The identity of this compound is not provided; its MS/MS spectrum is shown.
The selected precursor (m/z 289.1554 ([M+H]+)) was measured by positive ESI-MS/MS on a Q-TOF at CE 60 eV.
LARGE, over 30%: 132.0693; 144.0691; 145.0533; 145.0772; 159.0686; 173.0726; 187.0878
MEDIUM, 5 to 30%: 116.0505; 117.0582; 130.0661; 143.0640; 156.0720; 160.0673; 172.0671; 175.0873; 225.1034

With [M+H]+ as the ion type, we get M = 289.1554 - 1.0073 = 288.1481.
We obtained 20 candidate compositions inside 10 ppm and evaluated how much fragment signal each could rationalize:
C7H22FN6O3P +2.2 ppm, 72%
C16H20N2O3 +2.5 ppm, 83%
C9H17FN8O2 +7.9 ppm, 71%
best_formula=C16H20N2O3 ppm_error=+2.5 rdbe=8
Interpretation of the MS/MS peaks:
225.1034 C14H13N2O+, loss of C2H8O2
187.0878 C11H11N2O+, loss of C5H10O2
173.0726 C10H9N2O+, loss of C6H12O2
159.0686 C10H9NO+, loss of C6H12NO2
145.0772 C9H9N2+, loss of C7H12O3
145.0533 C9H7NO+, loss of C7H14NO2
144.0691 C9H8N2+, loss of C7H13O3
132.0693 C8H8N2+, loss of C8H13O3
117.0582 C8H7N+, loss of C8H14NO3
Compound: COc1ccc2nccc(NCC3(O)CCOCC3)c2c1; Formula: C16H20N2O3
